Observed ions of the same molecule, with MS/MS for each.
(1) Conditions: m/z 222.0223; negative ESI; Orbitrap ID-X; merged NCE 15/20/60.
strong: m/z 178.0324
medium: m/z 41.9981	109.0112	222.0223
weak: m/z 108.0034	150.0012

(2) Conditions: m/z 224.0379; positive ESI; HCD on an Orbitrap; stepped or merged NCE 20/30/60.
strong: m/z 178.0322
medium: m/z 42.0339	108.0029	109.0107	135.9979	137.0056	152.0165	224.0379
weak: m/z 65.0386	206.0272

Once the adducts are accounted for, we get 223.0296 from 222.0223 as [M-H]-, 223.0306 from 224.0379 as [M+H]+.
Formula: C10H9NO3S
Fragments: from the [M-H]- precursor, 178.0324 C9H8NOS-, 41.9981 CNO-
Smiles: CC(C(=O)O)n1sc2ccccc2c1=O
